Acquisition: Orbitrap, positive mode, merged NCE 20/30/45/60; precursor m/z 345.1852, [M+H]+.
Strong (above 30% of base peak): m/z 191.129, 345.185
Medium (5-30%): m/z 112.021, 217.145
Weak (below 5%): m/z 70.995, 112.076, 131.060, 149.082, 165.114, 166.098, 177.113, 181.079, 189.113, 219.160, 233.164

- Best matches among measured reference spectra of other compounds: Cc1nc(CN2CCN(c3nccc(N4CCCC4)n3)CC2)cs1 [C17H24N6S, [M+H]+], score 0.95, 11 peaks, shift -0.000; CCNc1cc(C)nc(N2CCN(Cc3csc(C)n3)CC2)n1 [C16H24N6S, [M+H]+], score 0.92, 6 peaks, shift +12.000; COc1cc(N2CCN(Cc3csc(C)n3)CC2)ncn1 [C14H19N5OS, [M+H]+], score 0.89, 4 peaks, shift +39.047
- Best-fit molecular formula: C17H24N6S
- Peak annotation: 217.145 C12H17N4+
- Which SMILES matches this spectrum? c12c(nc(C(C)(C)C)nc1N1CCN(c3cnsn3)CC1)CCC2
- Name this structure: 1-{2-tert-butyl-5H,6H,7H-cyclopenta[d]pyrimidin-4-yl}-4-(1,2,5-thiadiazol-3-yl)piperazine
